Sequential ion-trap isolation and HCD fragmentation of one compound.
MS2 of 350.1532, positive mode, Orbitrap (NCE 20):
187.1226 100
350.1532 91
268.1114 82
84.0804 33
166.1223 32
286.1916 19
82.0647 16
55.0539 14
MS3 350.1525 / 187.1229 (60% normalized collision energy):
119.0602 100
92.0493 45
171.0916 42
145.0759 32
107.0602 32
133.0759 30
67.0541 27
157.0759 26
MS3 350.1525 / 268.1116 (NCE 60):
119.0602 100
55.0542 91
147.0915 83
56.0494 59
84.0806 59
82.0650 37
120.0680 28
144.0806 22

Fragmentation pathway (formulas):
C17H24N3O3S+, minus C5H9NO3S gives C12H15N2+
C17H24N3O3S+, minus C5H6O gives C12H18N3O2S+
ADDUCT	[M+H]+
FORMULA	C17H23N3O3S
SMILES	CN1c2ccccc2N(C2CCN(C(=O)C3CCC3)CC2)S1(=O)=O
